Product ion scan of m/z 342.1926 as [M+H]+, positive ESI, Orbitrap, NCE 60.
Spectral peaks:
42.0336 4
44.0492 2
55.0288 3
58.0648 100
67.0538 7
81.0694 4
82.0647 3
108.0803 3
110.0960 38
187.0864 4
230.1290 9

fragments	230.1290 C13H16N3O+; 110.0960 C7H12N+; 81.0694 C6H9+; 67.0538 C5H7+; 58.0648 C3H8N+
formula	C18H23N5O2
smiles	CC(C)c1noc(CN2CCCC(COc3cc(C#N)ccn3)C2)n1
